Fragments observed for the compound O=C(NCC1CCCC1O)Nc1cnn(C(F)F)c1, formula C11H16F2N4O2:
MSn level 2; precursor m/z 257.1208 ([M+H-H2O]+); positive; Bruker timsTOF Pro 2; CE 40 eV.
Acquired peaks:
77.038 7 C6H5+
78.014 3
79.054 40 C6H7+
81.070 100 C6H9+
87.035 22
94.040 8 C4H4N3+
98.096 48 C6H12N+
110.035 12 C4H4N3O+
114.047 8
132.038 9 C4H4F2N3+
134.053 8 C4H6F2N3+
160.032 21 C5H4F2N3O+
CCS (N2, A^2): 157.8
